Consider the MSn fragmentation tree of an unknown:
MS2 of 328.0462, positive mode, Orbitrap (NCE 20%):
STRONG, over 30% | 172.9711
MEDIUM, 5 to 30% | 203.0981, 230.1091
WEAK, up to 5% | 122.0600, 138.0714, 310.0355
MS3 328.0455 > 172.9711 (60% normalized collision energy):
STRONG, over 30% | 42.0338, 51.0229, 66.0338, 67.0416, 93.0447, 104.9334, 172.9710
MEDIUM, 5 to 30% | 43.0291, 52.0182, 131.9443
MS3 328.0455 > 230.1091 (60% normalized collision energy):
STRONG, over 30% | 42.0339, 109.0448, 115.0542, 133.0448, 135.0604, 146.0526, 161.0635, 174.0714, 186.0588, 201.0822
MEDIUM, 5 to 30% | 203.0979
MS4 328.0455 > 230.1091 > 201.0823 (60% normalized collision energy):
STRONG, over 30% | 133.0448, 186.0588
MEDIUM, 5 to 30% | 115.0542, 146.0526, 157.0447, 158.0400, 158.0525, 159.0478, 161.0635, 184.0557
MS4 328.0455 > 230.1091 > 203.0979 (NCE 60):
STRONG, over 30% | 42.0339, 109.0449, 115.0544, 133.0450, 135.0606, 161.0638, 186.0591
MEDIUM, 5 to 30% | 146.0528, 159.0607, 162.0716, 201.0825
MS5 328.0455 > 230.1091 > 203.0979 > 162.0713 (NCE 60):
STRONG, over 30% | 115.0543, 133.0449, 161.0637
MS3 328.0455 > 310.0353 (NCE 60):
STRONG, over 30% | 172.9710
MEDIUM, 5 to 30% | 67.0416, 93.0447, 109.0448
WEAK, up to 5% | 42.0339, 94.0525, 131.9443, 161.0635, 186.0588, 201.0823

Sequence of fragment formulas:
C13H16BrFN3O+ -(C8H10FNO)-> C5H6BrN2+
C13H16BrFN3O+ -(BrH3O)-> C13H13FN3+ -(CH3N)-> C12H10FN2+
C13H16BrFN3O+ -(BrH3O)-> C13H13FN3+ -(CHN)-> C12H12FN2+ -(C2H3N)-> C10H9FN+
C13H16BrFN3O+ -(H2O)-> C13H14BrFN3+
What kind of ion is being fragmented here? [M+H]+
Formula: C13H15BrFN3O
Best-matching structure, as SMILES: Cn1ncc(Br)c1CNCC(O)c1ccccc1F
